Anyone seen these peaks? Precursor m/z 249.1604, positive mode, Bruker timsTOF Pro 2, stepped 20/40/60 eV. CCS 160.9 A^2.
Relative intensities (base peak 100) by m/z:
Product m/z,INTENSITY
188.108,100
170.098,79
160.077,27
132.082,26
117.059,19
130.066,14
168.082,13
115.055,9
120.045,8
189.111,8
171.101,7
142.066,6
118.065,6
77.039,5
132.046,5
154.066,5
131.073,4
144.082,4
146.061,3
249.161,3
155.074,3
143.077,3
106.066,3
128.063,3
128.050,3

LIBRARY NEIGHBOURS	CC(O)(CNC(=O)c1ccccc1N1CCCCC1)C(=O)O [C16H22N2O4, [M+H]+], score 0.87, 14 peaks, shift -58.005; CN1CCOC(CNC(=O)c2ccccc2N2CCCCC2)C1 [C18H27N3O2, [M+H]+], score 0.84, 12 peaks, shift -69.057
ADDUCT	[M+H]+
CANDIDATE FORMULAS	C11H21FN2O3 (-2.0 ppm), C14H20N2O2 (+2.6 ppm), C13H25ClO2 (-4.8 ppm), C9H21ClN6 (+6.0 ppm); 7 CHNOPSFCl formulas within 10 ppm
FORMULA	C14H20N2O2
FRAGMENTS	188.108 C12H14NO+; 170.098 C12H12N+; 160.077 C10H10NO+; 132.082 C9H10N+; 117.059 C8H7N+
DIAGNOSTIC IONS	77.039 = phenyl
GROUPS	amide; alcohol; aniline nitrogen; benzene ring
SMILES	C1(CNc2ccccc2C(=O)NCCO)CCC1
